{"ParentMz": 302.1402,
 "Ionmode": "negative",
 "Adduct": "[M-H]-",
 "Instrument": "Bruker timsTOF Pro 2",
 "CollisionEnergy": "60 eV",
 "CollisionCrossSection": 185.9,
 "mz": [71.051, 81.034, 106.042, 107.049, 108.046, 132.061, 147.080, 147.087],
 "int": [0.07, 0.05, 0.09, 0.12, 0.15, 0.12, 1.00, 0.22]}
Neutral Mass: 303.1471
Precursor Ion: C17H20NO4-
Fragments: 147.080 C10H11O-, 108.046 C6H6NO-, 107.049 C7H7O-
Formula: C17H21NO4
Rdbe: 8
Groups: carboxylic acid; amide; benzene ring; piperidine
Smiles: CC1(C)COc2c(C(=O)N3CCC(C(=O)O)CC3)cccc21
